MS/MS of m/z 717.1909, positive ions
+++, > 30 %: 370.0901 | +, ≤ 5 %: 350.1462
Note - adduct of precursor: [2M+Na]+. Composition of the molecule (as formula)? C15H19F2NO4S. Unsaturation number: 6. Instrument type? Bruker timsTOF Pro 2. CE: 40 eV. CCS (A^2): 250.3.
